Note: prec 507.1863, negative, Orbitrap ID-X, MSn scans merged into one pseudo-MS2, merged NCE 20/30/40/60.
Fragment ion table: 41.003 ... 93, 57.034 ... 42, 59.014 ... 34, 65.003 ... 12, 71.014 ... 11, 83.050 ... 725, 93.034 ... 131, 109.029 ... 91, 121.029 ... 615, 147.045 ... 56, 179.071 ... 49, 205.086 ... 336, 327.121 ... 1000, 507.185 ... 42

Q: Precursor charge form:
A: [M-H]-
Q: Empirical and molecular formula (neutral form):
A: C25H32O11
Q: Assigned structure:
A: O=C(CCc1ccc(O)c(O)c1)CC(CCc1ccc(O)c(O)c1)OC1OC(CO)C(O)C(O)C1O
Q: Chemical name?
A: Hirsutanonol5-O-glucoside
Q: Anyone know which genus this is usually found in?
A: Alnus
